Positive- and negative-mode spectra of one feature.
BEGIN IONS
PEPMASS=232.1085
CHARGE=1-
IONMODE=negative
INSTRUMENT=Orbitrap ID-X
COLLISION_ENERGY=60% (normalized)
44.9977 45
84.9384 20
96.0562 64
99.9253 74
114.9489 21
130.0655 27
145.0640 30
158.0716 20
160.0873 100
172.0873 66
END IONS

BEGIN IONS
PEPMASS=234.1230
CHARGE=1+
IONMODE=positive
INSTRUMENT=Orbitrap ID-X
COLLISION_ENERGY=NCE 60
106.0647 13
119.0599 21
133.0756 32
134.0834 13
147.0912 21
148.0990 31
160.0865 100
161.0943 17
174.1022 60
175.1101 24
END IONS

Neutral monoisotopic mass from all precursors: 233.1158 from 232.1085 as [M-H]-, 233.1157 from 234.1230 as [M+H]+.
Candidate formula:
C12H15N3O2
Exercise: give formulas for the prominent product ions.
from the [M+H]+ precursor, 175.1101 C10H13N3+, 174.1022 C10H12N3+, 161.0943 C9H11N3+, 160.0865 C9H10N3+
In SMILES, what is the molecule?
Cc1cc2nc(C)c(CCC(=O)O)c(C)n2n1
